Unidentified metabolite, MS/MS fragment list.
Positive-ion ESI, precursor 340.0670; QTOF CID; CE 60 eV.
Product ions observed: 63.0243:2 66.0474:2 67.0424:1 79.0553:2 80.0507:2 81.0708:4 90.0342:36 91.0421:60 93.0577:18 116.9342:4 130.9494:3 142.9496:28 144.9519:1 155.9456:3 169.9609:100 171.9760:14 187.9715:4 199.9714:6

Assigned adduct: [M+H]+. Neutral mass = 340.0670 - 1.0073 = 339.0597 Da.
The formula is C14H18BrN3O2 (+4.4 ppm, RDBE 7).
Diagnostic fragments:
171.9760 C6H7BrN+, loss of C8H12N2O2
169.9609 C6H5BrN+, loss of C8H14N2O2
93.0577 C6H7N+, loss of C8H12BrN2O2
91.0421 C6H5N+, loss of C8H14BrN2O2
90.0342 C6H4N+, loss of C8H15BrN2O2
Possible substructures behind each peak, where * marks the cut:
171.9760 *Cc1cc(Br)cnc1*
169.9609 *Cc1cc(Br)cnc1*
Correct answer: C1(CNC(=O)NCc2cc(Br)cnc2OC)CC=CC1 with formula C14H18BrN3O2
